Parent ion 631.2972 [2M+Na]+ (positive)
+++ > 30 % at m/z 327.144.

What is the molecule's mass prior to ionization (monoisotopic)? 304.1535
Write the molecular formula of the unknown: C15H20N4O3
Annotated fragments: 327.144 C15H20N4NaO3+
Which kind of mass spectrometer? Bruker timsTOF Pro 2
CE: 40 eV
Collision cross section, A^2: 243.5
